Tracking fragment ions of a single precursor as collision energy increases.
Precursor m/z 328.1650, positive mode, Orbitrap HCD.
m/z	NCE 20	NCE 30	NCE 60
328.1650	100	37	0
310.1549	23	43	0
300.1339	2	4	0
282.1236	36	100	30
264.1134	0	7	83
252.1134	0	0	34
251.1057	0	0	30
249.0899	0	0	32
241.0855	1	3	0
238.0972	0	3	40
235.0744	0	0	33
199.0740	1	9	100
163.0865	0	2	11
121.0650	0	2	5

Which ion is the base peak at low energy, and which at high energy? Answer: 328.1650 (C18H22N3O3+) and 199.0740 (C11H9N3O+), respectively.
Q: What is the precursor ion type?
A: [M+H]+
Q: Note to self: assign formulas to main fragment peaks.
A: 310.1549 C18H20N3O2+, 282.1236 C16H16N3O2+, 264.1134 C16H14N3O+, 252.1134 C15H14N3O+, 238.0972 C14H12N3O+, 199.0740 C11H9N3O+, 163.0865 C9H11N2O+
Q: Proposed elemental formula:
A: C18H21N3O3
Q: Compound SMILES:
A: CCOc1ccccc1NC(=O)c1cc(C2CCOCC2)ncn1
Q: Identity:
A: N-(2-Ethoxyphenyl)-6-(oxan-4-yl)pyrimidine-4-carboxamide
